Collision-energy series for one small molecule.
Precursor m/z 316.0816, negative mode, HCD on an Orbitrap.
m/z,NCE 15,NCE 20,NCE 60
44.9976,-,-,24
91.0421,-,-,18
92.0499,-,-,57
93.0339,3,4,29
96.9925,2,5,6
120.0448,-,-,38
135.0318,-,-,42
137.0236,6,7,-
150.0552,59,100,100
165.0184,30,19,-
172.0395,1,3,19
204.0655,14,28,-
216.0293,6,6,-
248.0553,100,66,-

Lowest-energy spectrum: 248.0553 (C12H10NO5-) on top. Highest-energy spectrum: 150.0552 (C8H8NO2-) on top.
Which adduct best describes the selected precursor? [M-H]-. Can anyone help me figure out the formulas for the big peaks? 248.0553 C12H10NO5-, 204.0655 C11H10NO3-, 172.0395 C10H6NO2-, 165.0184 C8H5O4-, 150.0552 C8H8NO2-, 135.0318 C7H5NO2-, 120.0448 C7H6NO-, 93.0339 C6H5O-. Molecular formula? C16H15NO6. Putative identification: 3-{[2-(methoxycarbonyl)anilino]carbonyl}-7-oxabicyclo[2.2.1]hept-5-ene-2-carboxylic acid. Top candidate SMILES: COC(=O)c1ccccc1NC(=O)C1C2C=CC(O2)C1C(=O)O.
